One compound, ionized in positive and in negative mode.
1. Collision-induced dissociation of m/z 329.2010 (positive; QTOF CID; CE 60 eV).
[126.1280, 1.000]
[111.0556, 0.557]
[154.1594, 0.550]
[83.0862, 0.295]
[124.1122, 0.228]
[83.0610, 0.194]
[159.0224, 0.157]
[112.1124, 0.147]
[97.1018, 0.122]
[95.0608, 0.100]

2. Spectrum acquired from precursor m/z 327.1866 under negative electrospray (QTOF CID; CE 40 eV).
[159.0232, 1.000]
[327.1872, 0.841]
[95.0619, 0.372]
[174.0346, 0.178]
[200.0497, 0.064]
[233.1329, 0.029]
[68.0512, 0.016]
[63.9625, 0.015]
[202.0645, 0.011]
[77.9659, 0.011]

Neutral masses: 328.1937 from 329.2010 as [M+H]+, 328.1939 from 327.1866 as [M-H]-.
Q: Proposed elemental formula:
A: C15H28N4O2S
Q: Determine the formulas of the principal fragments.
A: from the [M-H]- precursor, 200.0497 C7H10N3O2S-; 159.0232 C5H7N2O2S-; 95.0619 C5H7N2-
Q: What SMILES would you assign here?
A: Cc1cnn(C)c1S(=O)(=O)NC(C)CN1CC(C)CC(C)C1
